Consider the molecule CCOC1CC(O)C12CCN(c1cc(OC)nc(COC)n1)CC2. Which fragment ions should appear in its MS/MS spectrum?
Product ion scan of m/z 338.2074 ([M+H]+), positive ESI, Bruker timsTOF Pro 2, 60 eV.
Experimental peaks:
82.030[49] 94.066[44] [C6H8N+] 112.077[45] [C6H10NO+] 122.072[22] [C6H8N3+] 123.057[28] [C6H7N2O+] 150.069[32] [C7H8N3O+] 151.076[100] [C9H11O2+] 182.093[30] [C8H12N3O2+] 204.115[28] [C11H14N3O+] 216.114[35] [C12H14N3O+] 236.140[43] [C12H18N3O2+]
Ion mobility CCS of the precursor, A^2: 185.8
